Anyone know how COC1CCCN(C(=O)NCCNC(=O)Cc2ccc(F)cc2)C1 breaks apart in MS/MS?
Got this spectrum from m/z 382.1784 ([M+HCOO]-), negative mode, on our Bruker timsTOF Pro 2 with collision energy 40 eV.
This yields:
222.079:102 221.078:124 221.074:204[C11H10FN2O2-] 200.143:231 200.140:174[C9H18N3O2-] 109.047:999[C7H6F-] 109.042:183
CCS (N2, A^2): 190.1
